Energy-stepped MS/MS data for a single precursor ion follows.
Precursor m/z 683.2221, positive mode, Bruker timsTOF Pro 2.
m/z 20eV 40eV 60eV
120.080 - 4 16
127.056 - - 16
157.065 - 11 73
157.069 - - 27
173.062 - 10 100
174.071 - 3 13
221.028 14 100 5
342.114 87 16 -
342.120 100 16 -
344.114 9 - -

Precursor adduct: [2M+H]+. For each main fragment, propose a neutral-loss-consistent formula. 342.114 C19H20NO3S+; 221.028 C11H9O3S+; 157.065 C11H9O+; 120.080 C8H10N+. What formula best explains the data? C19H19NO3S. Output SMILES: COc1ccc(S(=O)(=O)NCCc2ccccc2)c2ccccc12.
